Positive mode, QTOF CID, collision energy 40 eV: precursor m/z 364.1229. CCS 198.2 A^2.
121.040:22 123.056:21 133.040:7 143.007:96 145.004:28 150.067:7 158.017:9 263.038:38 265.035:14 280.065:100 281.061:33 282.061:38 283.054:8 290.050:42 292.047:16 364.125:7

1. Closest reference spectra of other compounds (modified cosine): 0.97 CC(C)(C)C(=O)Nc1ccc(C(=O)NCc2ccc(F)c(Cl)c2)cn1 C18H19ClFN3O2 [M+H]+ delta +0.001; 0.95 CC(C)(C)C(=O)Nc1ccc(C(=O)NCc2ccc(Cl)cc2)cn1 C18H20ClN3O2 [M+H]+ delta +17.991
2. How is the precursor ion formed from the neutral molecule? [M+H]+
3. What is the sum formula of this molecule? C18H19ClFN3O2
4. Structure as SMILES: CC(C)(C)C(=O)Nc1ccc(C(=O)NCc2ccc(Cl)cc2F)cn1
